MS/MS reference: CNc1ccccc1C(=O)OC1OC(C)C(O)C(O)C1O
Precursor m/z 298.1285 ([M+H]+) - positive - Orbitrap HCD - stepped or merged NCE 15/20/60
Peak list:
strong (>30%): 134.060 [C8H8NO+] 152.071 [C8H10NO2+]
medium (5-30%): 79.054 [C6H7+] 91.054 [C7H7+] 95.049 [C6H7O+] 106.065 [C7H8N+] 116.049 [C8H6N+]
